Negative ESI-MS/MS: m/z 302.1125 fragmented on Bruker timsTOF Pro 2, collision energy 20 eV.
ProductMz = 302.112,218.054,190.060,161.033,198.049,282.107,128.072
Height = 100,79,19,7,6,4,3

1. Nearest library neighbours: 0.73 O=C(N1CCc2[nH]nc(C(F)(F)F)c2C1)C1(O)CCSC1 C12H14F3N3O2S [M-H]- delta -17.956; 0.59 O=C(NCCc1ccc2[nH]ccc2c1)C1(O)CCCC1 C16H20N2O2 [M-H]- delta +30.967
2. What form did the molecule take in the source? [M-H]-
3. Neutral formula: C13H16F3N3O2
4. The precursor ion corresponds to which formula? C13H15F3N3O2-
5. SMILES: CC(O)(C(=O)N1CCc2[nH]nc(C(F)(F)F)c2C1)C1CC1
